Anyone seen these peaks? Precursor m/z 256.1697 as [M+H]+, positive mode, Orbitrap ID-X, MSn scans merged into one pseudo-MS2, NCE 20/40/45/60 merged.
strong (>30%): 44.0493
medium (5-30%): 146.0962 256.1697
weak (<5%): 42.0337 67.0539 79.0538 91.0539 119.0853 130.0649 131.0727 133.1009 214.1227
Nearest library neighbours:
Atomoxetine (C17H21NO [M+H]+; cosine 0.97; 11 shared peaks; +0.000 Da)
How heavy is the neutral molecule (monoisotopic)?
255.1623
Possible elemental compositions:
C17H21NO (+0.4 ppm), C9H23ClFN5 (-0.7 ppm), C7H19F2N7O (+2.0 ppm), C14H22FNO2 (-4.1 ppm)
Which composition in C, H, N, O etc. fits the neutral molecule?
C17H21NO
Which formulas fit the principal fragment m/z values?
146.0962 C10H12N+, 131.0727 C9H9N+, 130.0649 C9H8N+
